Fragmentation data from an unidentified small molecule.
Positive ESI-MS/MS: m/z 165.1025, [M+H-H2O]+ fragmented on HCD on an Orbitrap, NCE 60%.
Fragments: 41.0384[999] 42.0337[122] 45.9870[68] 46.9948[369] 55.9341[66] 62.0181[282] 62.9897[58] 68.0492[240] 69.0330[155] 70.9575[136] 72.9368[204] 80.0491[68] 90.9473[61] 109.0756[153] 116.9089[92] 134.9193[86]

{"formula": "C9H14N2O2", "groups": "carboxylic acid, pyrazole", "smiles": "n1c(C)cc(C)n1CC(C)C(=O)O"}
